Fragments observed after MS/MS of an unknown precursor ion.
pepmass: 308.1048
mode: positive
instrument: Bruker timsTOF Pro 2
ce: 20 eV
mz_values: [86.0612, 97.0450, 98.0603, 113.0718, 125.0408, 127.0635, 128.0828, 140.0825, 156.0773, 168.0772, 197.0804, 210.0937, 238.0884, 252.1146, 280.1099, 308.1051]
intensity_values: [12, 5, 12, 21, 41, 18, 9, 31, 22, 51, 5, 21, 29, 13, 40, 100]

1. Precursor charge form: [M+H]+
2. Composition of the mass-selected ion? C14H15FN3O4+
3. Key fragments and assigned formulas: 280.1099 C13H15FN3O3+; 168.0772 C7H10N3O2+; 125.0408 C7H6FO+
4. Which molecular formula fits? C14H14FN3O4
5. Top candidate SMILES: O=C(COc1ccc(F)cc1)N1CCOC(c2ncon2)C1
